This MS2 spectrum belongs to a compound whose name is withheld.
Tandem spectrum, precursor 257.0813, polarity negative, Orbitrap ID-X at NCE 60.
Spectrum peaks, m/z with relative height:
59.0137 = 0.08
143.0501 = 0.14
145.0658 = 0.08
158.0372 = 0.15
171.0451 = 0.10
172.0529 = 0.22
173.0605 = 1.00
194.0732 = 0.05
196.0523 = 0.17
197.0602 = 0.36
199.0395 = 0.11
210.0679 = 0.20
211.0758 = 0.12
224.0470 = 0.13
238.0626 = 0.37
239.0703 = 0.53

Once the [M-H]- adduct is accounted for, M = 257.0813 + 1.0073 = 258.0886 Da.
Searched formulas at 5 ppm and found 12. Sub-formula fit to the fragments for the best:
C10H15ClN4O2 +0.9 ppm, 95%
C9H15N4O3P +1.5 ppm, 99%
C15H14O4 -2.5 ppm, 100%
C6H16FN4O4P -2.9 ppm, 94%
Equal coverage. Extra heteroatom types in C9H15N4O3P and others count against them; C15H14O4 stands (-2.5 ppm, RDBE 9).
Identify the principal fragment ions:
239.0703 C15H11O3-, loss of water (H2O)
210.0679 C14H10O2-, loss of CH3O2
197.0602 C13H9O2-, loss of C2H4O2
173.0605 C11H9O2-, loss of C4H4O2
172.0529 C11H8O2-, loss of C4H5O2
What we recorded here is Beijinchrome D, with formula C15H14O4 and SMILES CC(=O)c1c(O)cc2cccc3c2c1CC(C)(O)O3.
NP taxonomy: Polyketides / Naphthalenes
Has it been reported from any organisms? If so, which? Nocardia beijingensis
